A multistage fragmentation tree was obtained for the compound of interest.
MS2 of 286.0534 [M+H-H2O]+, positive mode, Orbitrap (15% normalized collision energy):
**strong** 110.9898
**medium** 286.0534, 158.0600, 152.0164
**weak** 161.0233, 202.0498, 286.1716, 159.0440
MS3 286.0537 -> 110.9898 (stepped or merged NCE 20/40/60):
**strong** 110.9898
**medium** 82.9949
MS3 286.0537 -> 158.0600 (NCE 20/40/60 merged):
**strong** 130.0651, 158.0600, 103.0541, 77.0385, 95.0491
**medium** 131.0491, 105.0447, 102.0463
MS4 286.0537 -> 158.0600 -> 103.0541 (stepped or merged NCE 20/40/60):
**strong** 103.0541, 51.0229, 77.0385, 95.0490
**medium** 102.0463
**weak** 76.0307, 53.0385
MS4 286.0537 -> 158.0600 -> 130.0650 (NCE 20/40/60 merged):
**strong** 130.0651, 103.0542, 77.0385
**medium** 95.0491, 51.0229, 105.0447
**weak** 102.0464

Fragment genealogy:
C15H12NO3S+ -(C10H9NO2)-> C5H3OS+
C15H12NO3S+ -(C5H4O2S)-> C10H8NO+ -(C2HNO)-> C8H7+
C15H12NO3S+ -(C5H4O2S)-> C10H8NO+ -(CO)-> C9H8N+
Q: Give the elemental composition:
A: C15H13NO4S
Q: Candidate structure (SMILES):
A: c1(C(=O)NCC(O)c2ccc(-c3ccco3)o2)cccs1
